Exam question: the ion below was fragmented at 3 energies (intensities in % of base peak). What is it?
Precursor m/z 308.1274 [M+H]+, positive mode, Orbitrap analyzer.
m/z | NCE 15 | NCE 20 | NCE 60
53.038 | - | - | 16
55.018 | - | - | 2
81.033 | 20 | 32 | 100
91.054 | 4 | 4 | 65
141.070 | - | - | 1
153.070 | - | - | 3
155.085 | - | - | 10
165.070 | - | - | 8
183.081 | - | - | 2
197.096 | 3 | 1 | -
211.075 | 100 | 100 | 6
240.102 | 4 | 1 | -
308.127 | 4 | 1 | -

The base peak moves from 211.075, C14H11O2+, at the lowest energy to 81.033, C5H5O+, at the highest.
1. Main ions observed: 211.075 C14H11O2+, 155.085 C12H11+, 91.054 C7H7+, 81.033 C5H5O+, 53.038 C4H5+
2. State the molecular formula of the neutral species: C19H17NO3
3. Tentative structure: C(NC(=O)c1cccc(OCc2ccccc2)c1)c1ccco1
